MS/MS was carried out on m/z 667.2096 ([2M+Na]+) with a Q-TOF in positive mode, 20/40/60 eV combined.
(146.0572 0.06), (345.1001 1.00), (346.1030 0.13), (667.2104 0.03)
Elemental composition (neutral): C14H18N4O3S
Common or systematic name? 4-[4-(propan-2-yloxy)benzenesulfonyl]-4H,5H,6H,7H-[1,2,4]triazolo[1,5-a]pyrimidine
Can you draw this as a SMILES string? CC(C)Oc1ccc(S(=O)(=O)N2CCCn3ncnc32)cc1
